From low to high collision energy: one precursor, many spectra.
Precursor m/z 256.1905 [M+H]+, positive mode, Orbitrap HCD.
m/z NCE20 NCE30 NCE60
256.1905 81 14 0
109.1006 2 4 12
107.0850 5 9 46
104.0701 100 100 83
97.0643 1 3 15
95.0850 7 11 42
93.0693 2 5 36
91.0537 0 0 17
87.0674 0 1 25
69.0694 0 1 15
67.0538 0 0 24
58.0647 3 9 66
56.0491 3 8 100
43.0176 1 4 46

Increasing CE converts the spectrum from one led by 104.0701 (C4H10NO2+) to one led by 56.0491 (C3H6N+).
Formula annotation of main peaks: 109.1006 C8H13+; 107.0850 C8H11+; 104.0701 C4H10NO2+; 97.0643 C6H9O+; 95.0850 C7H11+; 93.0693 C7H9+; 91.0537 C7H7+; 87.0674 C4H9NO+. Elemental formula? C14H25NO3. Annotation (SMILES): C1CC(C(=C)C)CC([N+]2([O-])CCOCC2)C1(C)O.
